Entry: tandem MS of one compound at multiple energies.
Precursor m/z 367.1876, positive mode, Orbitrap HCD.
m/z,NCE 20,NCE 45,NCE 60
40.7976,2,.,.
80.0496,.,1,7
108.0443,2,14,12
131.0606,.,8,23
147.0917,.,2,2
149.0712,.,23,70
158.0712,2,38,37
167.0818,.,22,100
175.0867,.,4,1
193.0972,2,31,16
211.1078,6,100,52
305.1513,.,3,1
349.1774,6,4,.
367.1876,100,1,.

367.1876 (C19H23N6O2+) rules the low-energy spectrum, and 167.0818 (C8H11N2O2+) rules the high-energy one.
ADDUCT	[M+H]+
FRAGMENTS	193.0972 C10H13N2O2+, 167.0818 C8H11N2O2+, 158.0712 C9H8N3+, 149.0712 C8H9N2O+, 131.0606 C8H7N2+, 108.0443 C6H6NO+
FORMULA	C19H22N6O2
SMILES	CC1Cc2c(C(=O)NCc3cccnc3-n3ccnc3)nn(C)c2C(C)O1
